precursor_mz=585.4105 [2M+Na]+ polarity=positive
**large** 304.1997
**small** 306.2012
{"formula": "C15H27N3O2", "fragments": "304.1997 C15H27N3NaO2+", "instrument": "Bruker timsTOF Pro 2", "collision_energy": "40 eV", "ccs": "240.7"}
